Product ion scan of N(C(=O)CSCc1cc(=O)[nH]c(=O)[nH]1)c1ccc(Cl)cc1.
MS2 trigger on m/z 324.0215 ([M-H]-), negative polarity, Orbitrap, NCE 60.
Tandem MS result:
41.9980 100
125.0349 58
164.9979 30
94.0292 19
154.9912 17
126.0109 14
155.9991 13
95.0245 13
162.0011 11
135.0193 8
247.0264 8
169.9829 7
